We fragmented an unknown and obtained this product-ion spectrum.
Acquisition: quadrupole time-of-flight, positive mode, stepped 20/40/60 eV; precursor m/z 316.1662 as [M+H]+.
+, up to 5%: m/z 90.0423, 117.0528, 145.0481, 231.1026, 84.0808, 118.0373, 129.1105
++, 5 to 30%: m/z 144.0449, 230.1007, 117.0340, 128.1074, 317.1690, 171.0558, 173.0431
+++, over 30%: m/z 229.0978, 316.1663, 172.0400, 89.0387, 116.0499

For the [M+H]+ case the neutral comes to 316.1662 - 1.0073 = 315.1589 Da.
Formula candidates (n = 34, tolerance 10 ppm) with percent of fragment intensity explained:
C8H23FN7O3P +1.7 ppm, 59%
C17H21N3O3 +2.0 ppm, 88%
C12H22ClN7O +4.7 ppm, 61%
C11H22N7O2P +5.3 ppm, 63%
C10H18FN9O2 +6.9 ppm, 63%
Fragment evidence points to C17H21N3O3; deviation +2.0 ppm, 9 rings plus double bonds.
How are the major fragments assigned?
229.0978 C13H13N2O2+, loss of morpholine (C4H9NO)
172.0400 C10H6NO2+, loss of C7H16N2O
144.0449 C9H6NO+, loss of C8H16N2O2
128.1074 C7H14NO+, loss of C10H8N2O2
116.0499 C8H6N+, loss of C9H16N2O3
These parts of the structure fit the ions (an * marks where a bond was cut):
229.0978 *CC(C)NC(=O)c1ocnc1-c1ccccc1
172.0400 *C(=O)c1ocnc1-c1ccccc1
144.0449 *c1ocnc1-c1ccccc1
128.1074 *C(C)CN1CCOCC1
This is N-[1-(morpholin-4-yl)propan-2-yl]-4-phenyl-1,3-oxazole-5-carboxamide (C17H21N3O3): CC(CN1CCOCC1)NC(=O)c1ocnc1-c1ccccc1
